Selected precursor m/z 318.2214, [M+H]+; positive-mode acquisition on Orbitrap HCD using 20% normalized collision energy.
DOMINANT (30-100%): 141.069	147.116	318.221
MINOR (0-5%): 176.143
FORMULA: C23H27N
FRAGMENTS: 176.143 C12H18N+, 147.116 C11H15+, 141.069 C11H9+
CLASS: Benzenoids > Naphthalenes
GROUPS: tertiary amine; benzene ring
NAME: butenafine
SMILES: CN(Cc1ccc(C(C)(C)C)cc1)Cc1cccc2ccccc12
